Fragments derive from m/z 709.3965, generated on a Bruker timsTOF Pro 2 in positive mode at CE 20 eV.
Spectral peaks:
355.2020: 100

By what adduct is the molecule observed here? [2M+H]+
Identify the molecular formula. C21H26N2O3
Main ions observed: 355.2020 C21H27N2O3+
